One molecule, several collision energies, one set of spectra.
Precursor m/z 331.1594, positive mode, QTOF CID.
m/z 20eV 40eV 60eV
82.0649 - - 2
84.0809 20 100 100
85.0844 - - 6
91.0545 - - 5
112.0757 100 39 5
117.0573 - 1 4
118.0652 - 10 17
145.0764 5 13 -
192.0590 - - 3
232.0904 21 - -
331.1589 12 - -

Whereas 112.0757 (C6H10NO+) is the most intense fragment under gentle conditions, 84.0809 (C5H10N+) prevails under harsh ones.
Note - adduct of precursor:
[M+H]+
Dominant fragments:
232.0904 C12H14N3S+; 112.0757 C6H10NO+; 84.0809 C5H10N+
Which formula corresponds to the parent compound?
C17H22N4OS
Report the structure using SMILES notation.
CCn1c(SCN2CCCCC2=O)nnc1-c1ccc(C)cc1
Known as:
1-({[4-ethyl-5-(4-methylphenyl)-4H-1,2,4-triazol-3-yl]sulfanyl}methyl)piperidin-2-one
